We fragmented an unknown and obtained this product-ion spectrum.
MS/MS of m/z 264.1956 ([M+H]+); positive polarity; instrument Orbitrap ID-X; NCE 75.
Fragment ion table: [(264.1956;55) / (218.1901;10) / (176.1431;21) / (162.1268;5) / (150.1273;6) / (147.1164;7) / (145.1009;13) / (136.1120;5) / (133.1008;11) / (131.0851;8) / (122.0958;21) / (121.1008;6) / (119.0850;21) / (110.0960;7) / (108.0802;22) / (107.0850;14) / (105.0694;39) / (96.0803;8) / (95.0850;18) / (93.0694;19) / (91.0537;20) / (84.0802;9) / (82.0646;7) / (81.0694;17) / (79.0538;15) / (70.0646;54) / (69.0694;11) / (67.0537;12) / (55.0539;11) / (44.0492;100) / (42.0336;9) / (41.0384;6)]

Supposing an [M+H]+ ion, M works out to 264.1956 - 1.0073 = 263.1883 Da.
Note: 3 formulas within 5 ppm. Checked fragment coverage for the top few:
C16H25NO2 -0.8 ppm, 100%
C11H26ClN5 +2.5 ppm, 37%
C9H25N7S -3.4 ppm, 50%
m/z 176.1431 unexplained by C9H25N7S; explained by C16H25NO2 as C12H18N+.
Final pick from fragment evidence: C16H25NO2, at -0.8 ppm, RDBE 5.
Candidate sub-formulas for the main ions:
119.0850 C9H11+, loss of C7H15NO2
108.0802 C7H10N+, loss of C9H16O2
105.0694 C8H9+, loss of C8H17NO2
70.0646 C4H8N+, loss of C12H18O2; pyrrolinium (proline/pyrrolidine immonium)
44.0492 C2H6N+, loss of C14H20O2
Identity: Dendrobine, C16H25NO2, structure CC(C)C1C2OC(=O)C1C1CCC3CN(C)C2C31C.
Can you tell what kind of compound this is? Organoheterocyclic compounds > Indoles and derivatives
Most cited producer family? Orchidaceae
